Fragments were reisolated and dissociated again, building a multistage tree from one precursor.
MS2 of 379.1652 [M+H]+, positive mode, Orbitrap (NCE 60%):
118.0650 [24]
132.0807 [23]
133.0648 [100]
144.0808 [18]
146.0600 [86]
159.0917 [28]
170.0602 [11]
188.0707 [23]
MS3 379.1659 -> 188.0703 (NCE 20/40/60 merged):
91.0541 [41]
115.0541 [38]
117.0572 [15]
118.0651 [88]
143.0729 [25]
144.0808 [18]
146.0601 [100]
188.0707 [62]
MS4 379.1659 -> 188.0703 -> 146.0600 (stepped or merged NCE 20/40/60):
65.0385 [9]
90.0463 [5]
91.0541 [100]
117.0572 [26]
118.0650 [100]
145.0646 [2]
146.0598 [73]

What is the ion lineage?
C22H23N2O4+ -(C11H13NO2)-> C11H10NO2+ -(C2H2O)-> C9H8NO+
FORMULA	C22H22N2O4
SMILES	N(C(=O)CCc1ccc2c(c1)CCO2)C(Cc1c[nH]c2ccccc12)C(=O)O
